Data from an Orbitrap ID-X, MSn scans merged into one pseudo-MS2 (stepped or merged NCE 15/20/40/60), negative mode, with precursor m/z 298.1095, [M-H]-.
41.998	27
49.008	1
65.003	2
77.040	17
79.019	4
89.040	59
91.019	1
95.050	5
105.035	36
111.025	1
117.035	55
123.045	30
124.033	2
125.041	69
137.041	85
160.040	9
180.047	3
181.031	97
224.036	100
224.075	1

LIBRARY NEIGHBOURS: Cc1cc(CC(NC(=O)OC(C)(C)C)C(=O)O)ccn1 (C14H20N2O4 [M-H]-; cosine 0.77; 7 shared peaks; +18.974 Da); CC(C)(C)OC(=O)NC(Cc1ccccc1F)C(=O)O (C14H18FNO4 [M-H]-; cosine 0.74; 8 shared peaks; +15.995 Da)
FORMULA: C14H18FNO5
DIAGNOSTIC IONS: 41.998 = cyanate
NAME: N-Boc-3-Fluoro-L-tyrosine
SMILES: C(=O)(NC(Cc1ccc(O)c(F)c1)C(=O)O)OC(C)(C)C
